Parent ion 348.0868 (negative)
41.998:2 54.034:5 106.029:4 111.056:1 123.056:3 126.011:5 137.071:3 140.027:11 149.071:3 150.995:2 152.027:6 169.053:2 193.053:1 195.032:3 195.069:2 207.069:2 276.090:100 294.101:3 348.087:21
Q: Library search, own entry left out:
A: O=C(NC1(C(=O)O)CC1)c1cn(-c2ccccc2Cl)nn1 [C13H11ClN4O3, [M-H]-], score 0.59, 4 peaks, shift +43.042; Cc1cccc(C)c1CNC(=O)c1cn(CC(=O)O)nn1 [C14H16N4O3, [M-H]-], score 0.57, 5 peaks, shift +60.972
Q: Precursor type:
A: [M-H]-
Q: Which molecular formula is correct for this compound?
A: C15H16ClN5O3
Q: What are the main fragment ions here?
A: 152.027 C8H7ClN-; 140.027 C7H7ClN-; 54.034 C3H4N-
Q: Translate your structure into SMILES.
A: O=C(O)Cn1cc(C(=O)N2CCN(c3cccc(Cl)c3)CC2)nn1
Q: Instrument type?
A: Orbitrap ID-X
Q: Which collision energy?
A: 15% (normalized)
